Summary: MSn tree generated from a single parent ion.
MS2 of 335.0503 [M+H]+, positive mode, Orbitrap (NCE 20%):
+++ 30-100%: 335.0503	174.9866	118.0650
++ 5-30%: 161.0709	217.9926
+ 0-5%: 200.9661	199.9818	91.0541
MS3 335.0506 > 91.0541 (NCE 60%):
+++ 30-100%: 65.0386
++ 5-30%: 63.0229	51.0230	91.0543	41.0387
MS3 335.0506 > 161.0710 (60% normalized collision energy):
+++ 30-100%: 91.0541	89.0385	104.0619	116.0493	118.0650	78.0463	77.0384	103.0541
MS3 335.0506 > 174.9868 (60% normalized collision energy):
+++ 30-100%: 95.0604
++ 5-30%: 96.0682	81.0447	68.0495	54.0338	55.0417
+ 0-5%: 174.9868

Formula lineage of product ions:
C14H16BrN4O+ -(C7H9BrN4O)-> C7H7+
C14H16BrN4O+ -(C5H7BrN2)-> C9H9N2O+
C14H16BrN4O+ -(C9H8N2O)-> C5H8BrN2+
FORMULA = C14H15BrN4O
SMILES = c1(C)ccccc1C=NNC(=O)c1c(Br)c(C)nn1C
NAME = 4-bromo-1,3-dimethyl-N'-(2-methylbenzylidene)-1H-pyrazole-5-carbohydrazide
